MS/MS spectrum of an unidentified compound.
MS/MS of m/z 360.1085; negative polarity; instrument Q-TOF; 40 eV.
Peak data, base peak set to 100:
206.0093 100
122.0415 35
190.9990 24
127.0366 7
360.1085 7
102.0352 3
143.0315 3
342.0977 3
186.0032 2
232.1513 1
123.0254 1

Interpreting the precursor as [M-H]- gives M = 360.1085 + 1.0073, i.e. 361.1158 Da.
Accurate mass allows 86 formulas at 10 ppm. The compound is C16H21F2NO4S (-0.4 ppm, 6 rings plus double bonds).
MS2 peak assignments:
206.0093 C7H6F2NO2S-, loss of C9H14O2
190.9990 C7H5F2O2S-, loss of C9H15NO2
127.0366 C7H5F2-, loss of C9H15NO4S
We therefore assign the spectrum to O=C(O)C1CCCCCCC1NS(=O)(=O)c1ccc(C(F)F)cc1, a compound of formula C16H21F2NO4S.
